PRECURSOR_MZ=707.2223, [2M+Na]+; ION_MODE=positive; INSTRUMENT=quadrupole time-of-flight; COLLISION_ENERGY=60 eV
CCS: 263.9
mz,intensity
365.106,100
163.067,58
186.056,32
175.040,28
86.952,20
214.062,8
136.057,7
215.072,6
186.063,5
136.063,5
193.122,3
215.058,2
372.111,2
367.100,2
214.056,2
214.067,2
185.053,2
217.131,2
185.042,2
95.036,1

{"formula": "C14H19FN4O3S", "fragments": "86.952 NaO2S+", "groups": "methoxy; sulfonamide; benzene ring; aryl fluoride", "smiles": "c1cc(F)ccc1-n1nnc(NS(=O)(=O)CC(CC)OC)c1C"}
